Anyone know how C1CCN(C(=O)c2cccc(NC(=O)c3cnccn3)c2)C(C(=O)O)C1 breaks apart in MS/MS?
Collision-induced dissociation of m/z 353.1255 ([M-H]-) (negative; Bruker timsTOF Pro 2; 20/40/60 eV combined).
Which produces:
353.1251 = 100 [C18H17N4O4-] | 309.1350 = 37 [C17H17N4O2-] | 201.1032 = 27 [C12H13N2O-] | 281.1390 = 10 [C16H17N4O-] | 79.0301 = 9 [C4H3N2-] | 197.0601 = 7 [C13H9O2-] | 307.1194 = 6 [C17H15N4O2-] | 199.0867 = 6 [C12H11N2O-] | 159.0567 = 6 [C9H7N2O-] | 198.0671 = 4 [C11H8N3O-] | 104.0255 = 4 [C5H2N3-] | 95.0252 = 3
